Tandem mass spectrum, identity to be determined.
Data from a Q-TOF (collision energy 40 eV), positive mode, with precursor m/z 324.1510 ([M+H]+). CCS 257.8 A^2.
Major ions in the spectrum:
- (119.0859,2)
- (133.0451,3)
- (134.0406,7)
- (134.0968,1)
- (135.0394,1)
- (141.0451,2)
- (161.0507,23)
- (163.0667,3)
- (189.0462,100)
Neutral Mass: 323.1434
Precursor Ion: C19H19FN3O+
Fragments: 189.0462 C10H6FN2O+; 163.0667 C9H8FN2+; 161.0507 C9H6FN2+
Formula: C19H18FN3O
Rdbe: 12
Groups: amide, benzene ring, pyrazole, aryl fluoride
Smiles: CCc1cccc(C)c1NC(=O)c1ccc(-n2cccn2)c(F)c1
